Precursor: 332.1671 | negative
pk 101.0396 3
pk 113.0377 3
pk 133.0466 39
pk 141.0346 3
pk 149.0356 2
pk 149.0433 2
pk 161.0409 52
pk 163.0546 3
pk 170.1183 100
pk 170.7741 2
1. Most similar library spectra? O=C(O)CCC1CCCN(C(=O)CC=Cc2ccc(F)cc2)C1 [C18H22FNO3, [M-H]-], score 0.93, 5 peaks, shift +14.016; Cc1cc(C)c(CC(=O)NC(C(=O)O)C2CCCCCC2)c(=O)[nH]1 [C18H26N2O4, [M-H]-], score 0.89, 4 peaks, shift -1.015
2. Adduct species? [M-H]-
3. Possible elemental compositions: C19H24FNO3 (+1.1 ppm), C15H23N7S (+2.4 ppm), C11H23N7O5 (-5.1 ppm), C12H21F2N7O2 (+5.7 ppm); 29 CHNOPSFCl formulas within 10 ppm
4. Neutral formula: C19H24FNO3
5. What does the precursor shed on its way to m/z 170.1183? C10H7FO
6. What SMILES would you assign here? CC(C)(C(=O)O)C1CCCN(C(=O)C2CCc3cc(F)ccc32)C1
7. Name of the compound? 2-[1-(5-fluoro-2,3-dihydro-1H-indene-1-carbonyl)piperidin-3-yl]-2-methylpropanoic acid
8. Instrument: Bruker timsTOF Pro 2
9. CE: 60 eV
10. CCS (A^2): 191.9
